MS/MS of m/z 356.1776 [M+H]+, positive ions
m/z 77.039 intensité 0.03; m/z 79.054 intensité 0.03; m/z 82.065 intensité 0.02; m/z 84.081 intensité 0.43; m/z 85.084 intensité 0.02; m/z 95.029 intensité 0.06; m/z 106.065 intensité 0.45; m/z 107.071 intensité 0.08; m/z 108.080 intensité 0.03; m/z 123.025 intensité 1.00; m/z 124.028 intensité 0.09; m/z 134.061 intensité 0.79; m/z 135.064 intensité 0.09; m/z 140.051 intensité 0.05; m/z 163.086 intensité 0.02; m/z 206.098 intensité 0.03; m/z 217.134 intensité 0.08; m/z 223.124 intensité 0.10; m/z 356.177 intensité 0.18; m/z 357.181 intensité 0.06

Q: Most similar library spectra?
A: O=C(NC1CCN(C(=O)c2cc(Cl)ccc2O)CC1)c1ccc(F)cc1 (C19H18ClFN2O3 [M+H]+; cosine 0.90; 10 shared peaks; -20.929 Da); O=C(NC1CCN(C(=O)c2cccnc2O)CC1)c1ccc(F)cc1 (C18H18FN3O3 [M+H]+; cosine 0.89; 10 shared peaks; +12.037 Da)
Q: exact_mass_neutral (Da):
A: 355.1696
Q: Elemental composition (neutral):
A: C20H22FN3O2
Q: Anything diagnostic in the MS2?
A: 84.081 = tetrahydropyridinium (piperidine type), 77.039 = phenyl
Q: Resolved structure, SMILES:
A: c1cccc(C(=O)NC2CCN(C(=O)Cc3ccc(C)nc3)CC2)c1F
Q: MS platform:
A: Bruker timsTOF Pro 2
Q: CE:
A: 40 eV
Q: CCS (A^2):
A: 180.9
